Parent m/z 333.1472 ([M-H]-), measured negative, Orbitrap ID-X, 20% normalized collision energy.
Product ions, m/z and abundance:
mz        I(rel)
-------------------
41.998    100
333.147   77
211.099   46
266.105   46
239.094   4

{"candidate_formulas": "C10H20ClFN10 (-0.1 ppm), C18H18N6O (+0.8 ppm), C9H24ClFN6O4 (+3.9 ppm); 25 CHNOPSFCl formulas within 5 ppm", "formula": "C18H18N6O", "smiles": "c12nc(-c3cccnc3)nc(NCc3nc(C4CC4)no3)c1CCC2"}
